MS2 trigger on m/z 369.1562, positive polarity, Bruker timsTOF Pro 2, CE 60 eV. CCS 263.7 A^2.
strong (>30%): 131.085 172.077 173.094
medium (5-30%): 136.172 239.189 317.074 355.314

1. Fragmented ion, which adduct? [M+H]+
2. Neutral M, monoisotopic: 368.1485
3. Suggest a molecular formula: C19H20N4O4
4. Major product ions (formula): 172.077 C11H10NO+
5. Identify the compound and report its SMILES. Cc1nnc(C2COCCN2C(=O)C(C)n2ccc3ccccc3c2=O)o1
